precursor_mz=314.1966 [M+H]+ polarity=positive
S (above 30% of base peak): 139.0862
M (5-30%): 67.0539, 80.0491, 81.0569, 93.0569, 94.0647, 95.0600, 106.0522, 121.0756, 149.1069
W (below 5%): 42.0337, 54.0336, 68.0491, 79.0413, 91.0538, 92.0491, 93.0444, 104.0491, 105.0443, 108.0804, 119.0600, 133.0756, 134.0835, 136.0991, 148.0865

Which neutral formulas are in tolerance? C9H27N7O3S (-0.9 ppm), C14H29F2NO2S (+2.0 ppm), C13H28FNO6 (-2.4 ppm), C17H23N5O (-3.0 ppm), C11H28ClN5O3 (+4.0 ppm); 10 CHNOPSFCl formulas within 5 ppm. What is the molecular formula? C17H23N5O. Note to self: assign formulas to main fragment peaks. 149.1069 C9H13N2+; 121.0756 C7H9N2+; 106.0522 C6H6N2+; 95.0600 C5H7N2+; 94.0647 C6H8N+; 93.0569 C6H7N+; 80.0491 C5H6N+; 67.0539 C5H7+. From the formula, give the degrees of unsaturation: 9. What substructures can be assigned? amide, pyridine, piperidine, pyrazole. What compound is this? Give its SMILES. CN(C)c1ccnc(C(=O)N2CCCCC2c2ccnn2C)c1. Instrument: Orbitrap ID-X. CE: 60% (normalized).
